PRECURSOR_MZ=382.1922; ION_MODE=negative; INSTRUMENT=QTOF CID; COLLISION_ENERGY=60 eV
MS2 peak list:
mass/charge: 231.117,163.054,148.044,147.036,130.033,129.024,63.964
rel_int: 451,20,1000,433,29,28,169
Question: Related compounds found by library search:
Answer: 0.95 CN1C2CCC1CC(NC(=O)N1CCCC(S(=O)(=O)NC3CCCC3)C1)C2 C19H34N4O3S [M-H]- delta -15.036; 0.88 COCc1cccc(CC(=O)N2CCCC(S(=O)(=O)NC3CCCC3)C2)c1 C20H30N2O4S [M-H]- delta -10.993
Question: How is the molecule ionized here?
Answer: [M-H]-
Question: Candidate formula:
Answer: C17H29N5O3S
Question: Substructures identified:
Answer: sulfonamide, urea, piperidine, pyrazole
Question: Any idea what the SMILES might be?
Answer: CCCn1cc(NC(=O)N2CCCC(S(=O)(=O)NC3CCCC3)C2)cn1
